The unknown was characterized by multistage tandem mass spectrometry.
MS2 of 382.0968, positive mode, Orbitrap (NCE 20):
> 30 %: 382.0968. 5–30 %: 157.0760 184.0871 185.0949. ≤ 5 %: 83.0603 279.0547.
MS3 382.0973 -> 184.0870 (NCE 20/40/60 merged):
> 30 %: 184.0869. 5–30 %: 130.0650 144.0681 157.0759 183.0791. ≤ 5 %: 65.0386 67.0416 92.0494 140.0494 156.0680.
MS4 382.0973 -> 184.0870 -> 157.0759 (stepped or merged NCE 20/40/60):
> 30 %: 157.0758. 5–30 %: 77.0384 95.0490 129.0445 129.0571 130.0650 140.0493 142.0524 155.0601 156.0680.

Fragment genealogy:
C18H16N5O3S+ -(C7H6N2O3S)-> C11H10N3+ -(CHN)-> C10H9N2+
ADDUCT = [M+H]+
FORMULA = C18H15N5O3S
SMILES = O=c1[nH]c2ccc(S(=O)(=O)N3Cc4cnn(-c5ccccc5)c4C3)cc2[nH]1
